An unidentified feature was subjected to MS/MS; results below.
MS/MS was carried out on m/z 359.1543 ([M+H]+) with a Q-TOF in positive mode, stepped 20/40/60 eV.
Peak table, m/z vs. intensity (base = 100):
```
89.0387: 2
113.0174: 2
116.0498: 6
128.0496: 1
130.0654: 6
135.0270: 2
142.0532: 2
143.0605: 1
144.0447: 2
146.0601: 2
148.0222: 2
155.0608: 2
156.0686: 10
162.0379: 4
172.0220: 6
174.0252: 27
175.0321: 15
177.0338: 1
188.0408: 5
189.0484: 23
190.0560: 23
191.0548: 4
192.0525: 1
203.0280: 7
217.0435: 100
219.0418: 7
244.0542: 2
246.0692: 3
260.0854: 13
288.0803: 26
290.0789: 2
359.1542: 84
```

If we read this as [M+H]+, the neutral should be 359.1543 - 1.0073 = 358.1470 Da.
Mass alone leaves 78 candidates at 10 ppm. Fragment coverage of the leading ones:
C18H22N4O2S +1.9 ppm, 91%
C16H24FN2O4P +3.5 ppm, 89%
C13H23ClN8S +4.3 ppm, 87%
m/z 172.0220 -> C10H6NS+ (from C18H22N4O2S); no match within C16H24FN2O4P.
Consensus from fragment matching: C18H22N4O2S (+1.9 ppm error, RDBE 10).
Annotated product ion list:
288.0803 C14H14N3O2S+, loss of pyrrolidine (C4H9N)
260.0854 C13H14N3OS+, loss of C5H9NO
217.0435 C11H9N2OS+, loss of C7H14N2O
190.0560 C10H10N2S+, loss of C8H13N2O2
189.0484 C10H9N2S+, loss of C8H14N2O2
175.0321 C9H7N2S+, loss of C9H16N2O2
174.0252 C9H6N2S+, loss of C9H17N2O2
Explained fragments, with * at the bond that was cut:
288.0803 *C(=O)CN(C)C(=O)c1cccc(-n2ccnc2SC)c1
260.0854 *CN(C)C(=O)c1cccc(-n2ccnc2SC)c1
217.0435 *C(=O)c1cccc(-n2ccnc2SC)c1
190.0560 *c1cccc(-n2ccnc2SC)c1
Final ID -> n1(-c2cccc(C(=O)N(C)CC(=O)N3CCCC3)c2)ccnc1SC | C18H22N4O2S
